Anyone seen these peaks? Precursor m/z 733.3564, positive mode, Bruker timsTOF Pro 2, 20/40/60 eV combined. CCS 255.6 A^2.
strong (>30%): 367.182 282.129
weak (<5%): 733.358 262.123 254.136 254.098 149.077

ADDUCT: [2M+H]+
FORMULA: C22H23FN2O2
FRAGMENTS: 282.129 C18H17FNO+
SMILES: O=C1CCCN1Cc1cccc(NC(=O)C2(c3cccc(F)c3)CCC2)c1
